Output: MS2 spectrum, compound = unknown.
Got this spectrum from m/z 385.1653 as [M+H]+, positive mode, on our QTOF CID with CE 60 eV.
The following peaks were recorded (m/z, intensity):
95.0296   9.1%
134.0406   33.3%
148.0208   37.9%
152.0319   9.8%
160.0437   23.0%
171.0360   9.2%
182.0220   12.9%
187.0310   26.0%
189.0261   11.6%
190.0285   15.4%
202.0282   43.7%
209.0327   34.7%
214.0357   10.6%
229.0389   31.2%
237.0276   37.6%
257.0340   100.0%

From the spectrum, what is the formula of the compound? C18H20F4N4O
Which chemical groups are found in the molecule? amide; primary amine; benzene ring; piperidine; pyrazole; trifluoromethyl; aryl fluoride
Write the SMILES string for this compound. CC1(CN)CCN(C(=O)c2cnn(-c3ccccc3F)c2C(F)(F)F)CC1
